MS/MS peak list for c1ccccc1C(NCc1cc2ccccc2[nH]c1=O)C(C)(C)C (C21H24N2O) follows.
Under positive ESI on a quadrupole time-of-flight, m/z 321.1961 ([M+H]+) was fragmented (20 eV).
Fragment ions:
|质荷比|相对强度|
|:-:|:-:|
|91.0549|25|
|105.0704|35|
|147.1175|52|
|158.0608|100|
|175.0873|59|
|321.1967|53|
Collision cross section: 179.7
